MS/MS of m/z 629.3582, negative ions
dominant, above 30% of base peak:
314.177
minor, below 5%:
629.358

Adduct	[2M-H]-
Formula	C19H25NO3
Precursor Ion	C38H49N2O6-
Fragments	314.177 C19H24NO3-
Instrument	Bruker timsTOF Pro 2
Collision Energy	20 eV
Ccs	255.7
